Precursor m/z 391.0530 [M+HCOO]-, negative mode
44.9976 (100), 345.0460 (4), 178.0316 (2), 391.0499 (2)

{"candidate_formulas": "C10H15ClN8S2 (-0.5 ppm), C7H15F4N2O7P (-1.5 ppm), C17H15ClN2O2S (+1.5 ppm); 62 CHNOPSFCl formulas within 5 ppm", "formula": "C17H15ClN2O2S", "smiles": "O=C(NCc1ccc(Cl)cc1)NCc1ccc(-c2ccsc2)o1", "instrument": "Orbitrap ID-X", "collision_energy": "NCE 15%"}
